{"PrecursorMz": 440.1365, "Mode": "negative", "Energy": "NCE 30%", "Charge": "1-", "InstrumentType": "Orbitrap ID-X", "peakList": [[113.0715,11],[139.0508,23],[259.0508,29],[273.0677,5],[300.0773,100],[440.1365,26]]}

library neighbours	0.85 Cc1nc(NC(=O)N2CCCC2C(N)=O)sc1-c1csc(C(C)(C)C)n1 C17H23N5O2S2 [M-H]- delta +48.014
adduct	[M-H]-
formula	C19H22F3N5O2S
fragments	273.0677 C12H12F3N2S-; 139.0508 C6H7N2O2-; 113.0715 C5H9N2O-
rdbe	10
class	Organic acids and derivatives > Carboxylic acids and derivatives > Amino acids, peptides, and analogues
name	alpelisib
smiles	Cc1nc(NC(=O)N2CCCC2C(N)=O)sc1-c1ccnc(C(C)(C)C(F)(F)F)c1
